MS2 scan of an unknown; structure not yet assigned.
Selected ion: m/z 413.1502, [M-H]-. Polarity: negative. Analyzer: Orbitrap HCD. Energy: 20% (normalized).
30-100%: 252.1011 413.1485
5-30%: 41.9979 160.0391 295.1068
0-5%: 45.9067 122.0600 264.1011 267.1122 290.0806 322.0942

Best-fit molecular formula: C25H22N2O4. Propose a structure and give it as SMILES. c1(NC(=O)C(Cc2ccccc2)NC(=O)c2cc3ccccc3o2)cccc(OC)c1. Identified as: EiM08-08779.
